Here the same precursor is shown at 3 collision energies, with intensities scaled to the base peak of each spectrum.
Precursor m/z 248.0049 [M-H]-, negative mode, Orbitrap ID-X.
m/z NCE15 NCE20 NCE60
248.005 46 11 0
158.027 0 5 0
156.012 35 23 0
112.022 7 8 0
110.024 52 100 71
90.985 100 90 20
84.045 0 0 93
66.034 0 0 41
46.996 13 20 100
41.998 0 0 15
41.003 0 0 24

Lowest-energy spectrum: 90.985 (C2H3O2S-) on top. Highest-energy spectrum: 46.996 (CH3S-) on top.
FRAGMENTS: 156.012 C6H6NO2S-, 110.024 C5H4NO2-, 90.985 C2H3O2S-, 84.045 C4H6NO-, 66.034 C4H4N-, 46.996 CH3S-, 41.998 CNO-, 41.003 C2HO-
FORMULA: C8H11NO4S2
CLASS: Organic acids and derivatives > Carboxylic acids and derivatives > Amino acids, peptides, and analogues
SMILES: S1CCC(NC(=O)CSCC(=O)O)C1=O
NAME: Erdosteine
